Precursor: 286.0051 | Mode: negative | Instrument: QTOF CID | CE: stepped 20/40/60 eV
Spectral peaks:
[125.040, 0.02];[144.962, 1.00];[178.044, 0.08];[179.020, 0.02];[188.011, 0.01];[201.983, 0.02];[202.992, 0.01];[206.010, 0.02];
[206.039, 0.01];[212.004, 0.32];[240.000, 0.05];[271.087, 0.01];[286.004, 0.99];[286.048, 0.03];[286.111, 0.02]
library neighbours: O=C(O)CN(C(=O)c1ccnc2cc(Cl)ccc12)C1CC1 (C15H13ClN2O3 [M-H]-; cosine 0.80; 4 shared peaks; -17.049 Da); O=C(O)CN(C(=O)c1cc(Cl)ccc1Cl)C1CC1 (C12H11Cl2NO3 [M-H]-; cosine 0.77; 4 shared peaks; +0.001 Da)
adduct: [M-H]-
candidate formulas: C10H10ClN3O3S (-2.7 ppm), C12H11Cl2NO3 (+2.7 ppm), C11H5N5O3S (+3.7 ppm), C17H6NO2P (-4.3 ppm), C6H9ClF2N5O2P (-9.3 ppm); 50 CHNOPSFCl formulas within 10 ppm
formula: C12H11Cl2NO3
neutral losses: CH2O2 (formic acid (or H2O + CO)) to 240.000
groups: carboxylic acid; amide; benzene ring; aryl chloride
smiles: O=C(O)CN(C(=O)c1cccc(Cl)c1Cl)C1CC1
